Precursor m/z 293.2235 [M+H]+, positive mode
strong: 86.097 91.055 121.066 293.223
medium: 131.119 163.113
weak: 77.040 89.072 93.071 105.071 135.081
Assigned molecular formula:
C17H28N2O2
Propose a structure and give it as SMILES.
COc1ccccc1CC(C)(C)NC(=O)CN(C)C(C)C
Which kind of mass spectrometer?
Bruker timsTOF Pro 2
CE:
stepped 20/40/60 eV
CCS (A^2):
174.0
